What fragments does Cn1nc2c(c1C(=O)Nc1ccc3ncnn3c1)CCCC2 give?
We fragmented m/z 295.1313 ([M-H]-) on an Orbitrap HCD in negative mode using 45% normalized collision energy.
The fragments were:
Intense (30-100%): 159.0306 [C7H3N4O-] / 133.0514 [C6H5N4-] | Moderate (5-30%): 295.1308 [C15H15N6O-] / 135.0922 [C8H11N2-] / 106.0657 [C7H8N-] / 66.0344 / 41.9981 [CNO-] | Faint (0-5%): 252.1249 / 118.0657 [C8H8N-] / 116.0249 [C6H2N3-] / 108.0198 / 92.0249 [C4H2N3-] / 91.0296 [C5H3N2-] / 82.0657 / 77.0140 [C4HN2-] / 65.0140
